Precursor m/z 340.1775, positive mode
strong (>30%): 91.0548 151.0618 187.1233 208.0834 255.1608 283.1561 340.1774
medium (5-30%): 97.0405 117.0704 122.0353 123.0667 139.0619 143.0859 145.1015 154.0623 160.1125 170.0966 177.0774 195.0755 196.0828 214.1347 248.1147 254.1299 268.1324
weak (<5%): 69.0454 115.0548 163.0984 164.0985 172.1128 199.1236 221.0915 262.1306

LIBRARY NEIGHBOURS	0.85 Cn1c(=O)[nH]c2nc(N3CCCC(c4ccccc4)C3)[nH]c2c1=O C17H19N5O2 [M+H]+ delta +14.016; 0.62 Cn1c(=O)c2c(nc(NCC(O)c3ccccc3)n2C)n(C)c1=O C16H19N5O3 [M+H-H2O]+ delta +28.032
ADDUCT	[M+H]+
NEUTRAL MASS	339.1695
CANDIDATE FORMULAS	C18H21N5O2 (+2.1 ppm), C14H26FNO7 (+2.6 ppm), C13H27FN3O4P (-6.2 ppm), C12H26ClN5O4 (+8.5 ppm); 33 CHNOPSFCl formulas within 10 ppm
FORMULA	C18H21N5O2
DIAGNOSTIC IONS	91.0548 = benzyl/tropylium
RDBE	11
SMILES	Cn1c(=O)c2[nH]c(N3CCCC(c4ccccc4)C3)nc2n(C)c1=O
NAME	1,3-dimethyl-8-(3-phenylpiperidin-1-yl)-2,3,6,7-tetrahydro-1H-purine-2,6-dione
INSTRUMENT	Bruker timsTOF Pro 2
COLLISION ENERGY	40 eV
CCS	180.5
